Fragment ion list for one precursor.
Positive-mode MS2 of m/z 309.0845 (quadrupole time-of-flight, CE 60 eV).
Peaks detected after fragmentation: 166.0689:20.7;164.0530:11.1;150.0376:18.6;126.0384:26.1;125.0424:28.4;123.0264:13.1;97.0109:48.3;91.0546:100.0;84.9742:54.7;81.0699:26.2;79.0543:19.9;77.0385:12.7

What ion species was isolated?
[M+H]+
From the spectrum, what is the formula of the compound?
C13H16N4OS2
Structural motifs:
amide; thiazole
2D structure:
c1(C(=O)N(C)CC2CCCc3sc(C)nc32)csnn1
